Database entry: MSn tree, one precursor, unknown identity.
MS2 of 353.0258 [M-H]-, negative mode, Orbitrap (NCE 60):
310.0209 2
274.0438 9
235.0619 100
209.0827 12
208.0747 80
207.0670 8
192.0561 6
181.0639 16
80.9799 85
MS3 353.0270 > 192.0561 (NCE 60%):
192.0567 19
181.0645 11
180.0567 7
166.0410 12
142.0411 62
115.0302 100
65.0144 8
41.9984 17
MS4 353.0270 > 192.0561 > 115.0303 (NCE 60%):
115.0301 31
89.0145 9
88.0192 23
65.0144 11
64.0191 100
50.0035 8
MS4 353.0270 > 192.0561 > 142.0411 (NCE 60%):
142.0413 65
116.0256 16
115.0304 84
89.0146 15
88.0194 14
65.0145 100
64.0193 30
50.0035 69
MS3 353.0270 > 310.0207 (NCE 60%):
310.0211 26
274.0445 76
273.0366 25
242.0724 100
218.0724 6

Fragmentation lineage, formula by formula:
C17H10ClN4OS- -(C5H4ClNOS)-> C12H6N3- -(C4H2)-> C8H4N3-
C17H10ClN4OS- -(CHNO)-> C16H9ClN3S-
1. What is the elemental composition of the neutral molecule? C17H11ClN4OS
2. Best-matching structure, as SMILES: O=C(Nc1ccc(-c2nc3ccncc3[nH]2)cc1)c1csc(Cl)c1
